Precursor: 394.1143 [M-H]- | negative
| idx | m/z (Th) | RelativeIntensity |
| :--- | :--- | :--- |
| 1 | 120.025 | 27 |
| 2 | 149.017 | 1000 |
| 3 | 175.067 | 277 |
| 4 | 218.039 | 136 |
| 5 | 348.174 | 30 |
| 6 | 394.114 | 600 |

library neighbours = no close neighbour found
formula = C20H18FN5OS
fragments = 218.039 C10H8N3OS-; 175.067 C10H8FN2-; 149.017 C7H5N2S-
groups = amide, benzene ring, thiophene, pyrazole, aryl fluoride
smiles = Cn1nc(-c2ccc(F)cc2)cc1C(=O)NCCn1ccc(-c2ccsc2)n1
instrument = Orbitrap ID-X
collision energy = 20% (normalized)
